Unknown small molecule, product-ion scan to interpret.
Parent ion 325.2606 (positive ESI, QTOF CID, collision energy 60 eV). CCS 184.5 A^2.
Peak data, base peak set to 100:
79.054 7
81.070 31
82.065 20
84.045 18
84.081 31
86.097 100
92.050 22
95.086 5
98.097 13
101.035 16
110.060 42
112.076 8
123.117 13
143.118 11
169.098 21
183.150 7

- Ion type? [M+H]+
- Give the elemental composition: C17H32N4O2
- Propose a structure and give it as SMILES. CC1(C)CC(NC(=O)NCC(=O)N2CCCCC2)CC(C)(C)N1
